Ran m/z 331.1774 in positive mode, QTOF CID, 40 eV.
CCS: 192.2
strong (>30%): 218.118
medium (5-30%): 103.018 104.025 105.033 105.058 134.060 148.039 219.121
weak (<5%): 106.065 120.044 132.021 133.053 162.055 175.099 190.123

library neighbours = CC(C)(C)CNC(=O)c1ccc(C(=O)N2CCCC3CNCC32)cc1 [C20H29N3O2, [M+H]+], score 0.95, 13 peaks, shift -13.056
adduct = [M+H]+
candidate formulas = C11H28Cl2N6O (-0.1 ppm), C10H22N10OS (+0.7 ppm), C16H30Cl2F2 (+2.6 ppm), C17H22N4O3 (+2.8 ppm), C14H26ClF3N2O (+4.7 ppm); 37 CHNOPSFCl formulas within 10 ppm
formula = C17H22N4O3
precursor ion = C17H23N4O3+
smiles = CC(C)(C)CNC(=O)c1ccc(C(=O)NCCc2ncon2)cc1
